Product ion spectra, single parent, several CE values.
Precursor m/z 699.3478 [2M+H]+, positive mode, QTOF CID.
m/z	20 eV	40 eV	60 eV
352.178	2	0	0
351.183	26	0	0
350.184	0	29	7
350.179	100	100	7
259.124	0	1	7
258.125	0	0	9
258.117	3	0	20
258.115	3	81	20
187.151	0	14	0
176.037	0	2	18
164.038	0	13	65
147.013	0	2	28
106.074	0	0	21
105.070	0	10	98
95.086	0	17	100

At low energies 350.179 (C19H28NO3S+) dominates the spectrum; 95.086 (C7H11+) does so at high energies.
Assign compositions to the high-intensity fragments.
350.179 C19H28NO3S+, 258.117 C12H20NO3S+, 258.115 C12H20NO3S+, 176.037 C6H10NO3S+, 164.038 C5H10NO3S+, 147.013 C5H7O3S+, 105.070 C8H9+, 95.086 C7H11+
Chemical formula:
C19H27NO3S
Propose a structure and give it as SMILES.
c1ccc(C2(CNC(=O)C3CCS(=O)(=O)C3)CCCCC2)c(C)c1
